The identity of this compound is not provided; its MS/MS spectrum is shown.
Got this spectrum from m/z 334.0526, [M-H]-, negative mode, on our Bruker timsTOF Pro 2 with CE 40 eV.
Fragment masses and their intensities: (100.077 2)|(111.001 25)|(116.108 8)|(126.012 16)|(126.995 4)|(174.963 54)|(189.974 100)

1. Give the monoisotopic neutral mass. 335.0594
2. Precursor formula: C13H17ClNO5S-
3. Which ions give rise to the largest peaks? 189.974 C6H5ClNO2S-, 174.963 C6H4ClO2S-, 126.995 C6H4ClO-, 116.108 C6H14NO-, 111.001 C6H4Cl-
4. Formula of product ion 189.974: C6H5ClNO2S-
5. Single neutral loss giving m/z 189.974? C7H12O3
6. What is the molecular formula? C13H18ClNO5S
7. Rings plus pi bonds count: 5
8. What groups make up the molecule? carboxylic acid; alcohol; sulfonamide; benzene ring; aryl chloride
9. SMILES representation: CC(C)C(C)(O)CNS(=O)(=O)c1cc(Cl)cc(C(=O)O)c1
